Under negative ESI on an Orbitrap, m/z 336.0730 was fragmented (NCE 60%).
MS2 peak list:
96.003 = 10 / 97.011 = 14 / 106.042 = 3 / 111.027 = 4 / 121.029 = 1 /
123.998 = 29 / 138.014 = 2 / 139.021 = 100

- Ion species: [M-H]-
- Neutral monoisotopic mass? 337.0806
- Looking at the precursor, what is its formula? C16H18NO3S2-
- Key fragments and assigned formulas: 139.021 C7H7OS-; 123.998 C6H4OS-; 111.027 C6H7S-; 97.011 C5H5S-; 96.003 C5H4S-
- formula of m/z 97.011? C5H5S-
- Which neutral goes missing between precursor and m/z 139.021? C9H11NO2S
- Formula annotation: C16H19NO3S2
- DBE: 8
- Moieties: ketone, sulfonamide, benzene ring, thiophene
- SMILES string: CC(=O)c1ccc(CCNS(=O)(=O)Cc2cccc(C)c2)s1
- Identify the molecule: N-(2-(5-acetylthiophen-2-yl)ethyl)-1-(m-tolyl)methanesulfonamide
